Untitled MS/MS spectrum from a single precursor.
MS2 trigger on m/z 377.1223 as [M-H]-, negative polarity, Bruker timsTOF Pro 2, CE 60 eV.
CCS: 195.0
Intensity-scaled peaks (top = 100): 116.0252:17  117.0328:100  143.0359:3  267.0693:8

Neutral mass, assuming [M-H]-: 377.1223 + 1.0073 = 378.1296 Da.
Even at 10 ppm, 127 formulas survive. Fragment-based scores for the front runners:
C13H18ClF3N8 +0.2 ppm, 100%
C16H22N6OS2 -0.2 ppm, 100%
C21H16F2N4O +0.9 ppm, 100%
C17H21F3O6 +1.5 ppm, 100%
C14H22F4O7 -1.6 ppm, 100%
On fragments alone C21H16F2N4O and C17H21F3O6 are a draw. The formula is C21H16F2N4O (+0.9 ppm, RDBE 15).
MS2 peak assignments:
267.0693 C14H8FN4O-, loss of C7H7F
116.0252 C6H2N3-, loss of C15H13F2NO
For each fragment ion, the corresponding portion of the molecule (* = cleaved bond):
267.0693 *C(NC(=O)c1cnc2[nH]cnc2c1)c1cccc(F)c1
116.0252 *c1cnc2[nH]cnc2c1
It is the C21H16F2N4O compound drawn as O=C(NC(Cc1cccc(F)c1)c1cccc(F)c1)c1cnc2[nH]cnc2c1.
